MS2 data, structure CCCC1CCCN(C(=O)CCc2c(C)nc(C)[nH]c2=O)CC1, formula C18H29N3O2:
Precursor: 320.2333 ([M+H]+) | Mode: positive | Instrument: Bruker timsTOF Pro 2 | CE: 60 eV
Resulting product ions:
INTENSE [30-100%] at m/z 110.0607	137.0718	151.0872.
MODERATE [5-30%] at m/z 82.0659	96.0453	179.0824.
FAINT [0-5%] at m/z 92.0503	133.0769	142.1600.
